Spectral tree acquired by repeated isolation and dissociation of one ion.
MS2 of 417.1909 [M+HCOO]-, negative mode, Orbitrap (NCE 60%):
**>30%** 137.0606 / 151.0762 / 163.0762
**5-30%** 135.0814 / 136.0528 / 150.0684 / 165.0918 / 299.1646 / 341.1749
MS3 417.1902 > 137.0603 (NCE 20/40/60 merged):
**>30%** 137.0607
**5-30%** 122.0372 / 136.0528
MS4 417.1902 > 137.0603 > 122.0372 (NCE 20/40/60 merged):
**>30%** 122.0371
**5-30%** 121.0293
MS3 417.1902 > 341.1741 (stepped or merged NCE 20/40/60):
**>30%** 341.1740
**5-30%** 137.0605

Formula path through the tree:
C23H29O7- -(C15H20O5)-> C8H9O2- -(CH3)-> C7H6O2-
C23H29O7- -(C2H4O3)-> C21H25O4-
1. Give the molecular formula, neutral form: C22H28O5
2. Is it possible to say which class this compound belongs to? Steroids and steroid derivatives / Hydroxysteroids
3. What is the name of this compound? meprednisone
4. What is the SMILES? CC1CC2C3CCC4=CC(=O)C=CC4(C)C3C(=O)CC2(C)C1(O)C(=O)CO
